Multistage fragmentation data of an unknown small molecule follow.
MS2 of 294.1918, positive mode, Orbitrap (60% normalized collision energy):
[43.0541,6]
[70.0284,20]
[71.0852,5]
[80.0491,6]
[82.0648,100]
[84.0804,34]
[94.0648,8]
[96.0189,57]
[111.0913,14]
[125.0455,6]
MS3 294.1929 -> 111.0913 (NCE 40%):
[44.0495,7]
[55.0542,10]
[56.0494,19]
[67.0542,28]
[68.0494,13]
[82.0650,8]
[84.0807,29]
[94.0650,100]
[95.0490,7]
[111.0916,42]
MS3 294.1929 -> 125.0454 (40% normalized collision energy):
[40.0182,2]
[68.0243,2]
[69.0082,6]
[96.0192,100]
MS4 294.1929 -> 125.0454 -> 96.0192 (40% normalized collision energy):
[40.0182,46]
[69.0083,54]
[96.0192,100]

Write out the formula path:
C14H24N5O2+ -(C8H13N3O2)-> C6H11N2+
C14H24N5O2+ -(C10H19NO)-> C4H5N4O+ -(CH3N)-> C3H2N3O+
Which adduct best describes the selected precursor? [M+H]+
Which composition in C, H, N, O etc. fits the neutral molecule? C14H23N5O2
Structure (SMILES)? CC(C)C(C)NC(=O)C1CCN(C(=O)c2cn[nH]n2)CC1
